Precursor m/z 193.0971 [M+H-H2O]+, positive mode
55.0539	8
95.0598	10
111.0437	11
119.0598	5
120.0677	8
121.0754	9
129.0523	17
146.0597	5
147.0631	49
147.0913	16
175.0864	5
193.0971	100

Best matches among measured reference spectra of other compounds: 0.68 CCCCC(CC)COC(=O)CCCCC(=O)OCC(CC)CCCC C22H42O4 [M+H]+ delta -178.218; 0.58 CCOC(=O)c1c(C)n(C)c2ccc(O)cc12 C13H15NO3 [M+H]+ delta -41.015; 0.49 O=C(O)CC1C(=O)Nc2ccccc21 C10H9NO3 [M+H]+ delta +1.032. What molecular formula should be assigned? C10H14N2O3. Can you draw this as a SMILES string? Cn1ccnc1C1OCCCC1C(=O)O. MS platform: Orbitrap ID-X. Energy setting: merged NCE 20/45/60.
